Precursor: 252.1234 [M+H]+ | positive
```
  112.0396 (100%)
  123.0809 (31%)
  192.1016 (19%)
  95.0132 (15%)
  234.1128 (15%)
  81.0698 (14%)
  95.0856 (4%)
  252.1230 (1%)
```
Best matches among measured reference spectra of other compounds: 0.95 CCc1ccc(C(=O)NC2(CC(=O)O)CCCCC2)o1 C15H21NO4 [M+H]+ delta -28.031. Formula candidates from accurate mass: C13H17NO4 (+1.5 ppm), C10H18FNO5 (-3.1 ppm), C14H13N5 (-3.9 ppm), C7H18N5O3P (+5.6 ppm), C11H22FNS2 (-6.6 ppm); 9 CHNOPSFCl formulas within 10 ppm. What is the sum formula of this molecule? C13H17NO4. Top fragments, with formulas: 234.1128 C13H16NO3+; 192.1016 C11H14NO2+; 123.0809 C8H11O+; 112.0396 C5H6NO2+; 95.0856 C7H11+; 95.0132 C5H3O2+; 81.0698 C6H9+. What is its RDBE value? 6. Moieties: carboxylic acid, amide, furan. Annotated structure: O=C(O)CC1(NC(=O)c2ccco2)CCCCC1. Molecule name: 2-[1-(furan-2-amido)cyclohexyl]acetic acid. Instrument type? Bruker timsTOF Pro 2. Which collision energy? 20 eV. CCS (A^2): 152.6.
